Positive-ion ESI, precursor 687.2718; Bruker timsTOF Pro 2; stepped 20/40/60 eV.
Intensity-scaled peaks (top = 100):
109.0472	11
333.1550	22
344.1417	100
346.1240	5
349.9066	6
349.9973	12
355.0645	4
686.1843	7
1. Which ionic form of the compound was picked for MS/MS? [2M+H]+
2. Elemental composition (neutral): C18H18FN3O3
3. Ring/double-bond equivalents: 11
